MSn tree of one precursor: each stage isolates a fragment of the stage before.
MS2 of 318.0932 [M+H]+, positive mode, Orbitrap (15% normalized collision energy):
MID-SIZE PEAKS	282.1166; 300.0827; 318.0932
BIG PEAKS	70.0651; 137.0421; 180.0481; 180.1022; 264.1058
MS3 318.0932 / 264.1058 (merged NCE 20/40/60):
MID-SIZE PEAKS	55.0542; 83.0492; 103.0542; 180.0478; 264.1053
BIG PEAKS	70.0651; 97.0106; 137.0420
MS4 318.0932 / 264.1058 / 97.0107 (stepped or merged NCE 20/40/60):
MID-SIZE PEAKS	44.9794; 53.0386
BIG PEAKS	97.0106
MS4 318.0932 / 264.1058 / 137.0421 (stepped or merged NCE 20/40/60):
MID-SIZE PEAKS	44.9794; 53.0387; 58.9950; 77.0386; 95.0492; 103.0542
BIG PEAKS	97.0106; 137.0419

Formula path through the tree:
C14H21ClNO3S+, minus ClH3O gives C14H18NO2S+, minus C9H13NO2 gives C5H5S+
C14H21ClNO3S+, minus ClH3O gives C14H18NO2S+, minus C6H9NO2 gives C8H9S+
Formula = C14H20ClNO3S
Smiles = O=C(NCCCCc1ccc(Cl)s1)C(O)C1(O)CCC1
